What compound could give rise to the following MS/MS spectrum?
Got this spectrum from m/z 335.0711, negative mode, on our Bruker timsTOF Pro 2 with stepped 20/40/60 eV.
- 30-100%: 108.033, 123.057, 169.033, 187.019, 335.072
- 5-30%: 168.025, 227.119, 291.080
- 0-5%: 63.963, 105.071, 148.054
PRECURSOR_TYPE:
[M-H]-
Elemental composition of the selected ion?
C15H15N2O5S-
Observed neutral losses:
CO2 (carbon dioxide) to 291.080
Which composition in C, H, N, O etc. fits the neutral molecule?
C15H16N2O5S
Predicted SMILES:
O=S(=O)(Nc1ccc(=O)n(C)c1)c1cc(C(=O)O)c(C)cc1C
